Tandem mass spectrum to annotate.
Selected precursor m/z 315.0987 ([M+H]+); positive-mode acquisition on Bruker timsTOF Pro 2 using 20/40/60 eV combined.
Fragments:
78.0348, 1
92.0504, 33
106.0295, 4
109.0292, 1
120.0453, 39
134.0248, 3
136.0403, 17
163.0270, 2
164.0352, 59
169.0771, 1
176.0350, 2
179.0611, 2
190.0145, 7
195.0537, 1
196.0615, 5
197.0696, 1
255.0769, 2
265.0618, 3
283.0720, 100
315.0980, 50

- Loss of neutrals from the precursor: CH4O (methanol) to 283.0720
- Candidate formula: C16H14N2O5
- Resolved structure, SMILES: COC(=O)c1cc2c(cc1NC(=O)Cc1cccnc1)OCO2
- Annotated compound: methyl 6-[2-(pyridin-3-yl)acetamido]-1,3-dioxaindane-5-carboxylate
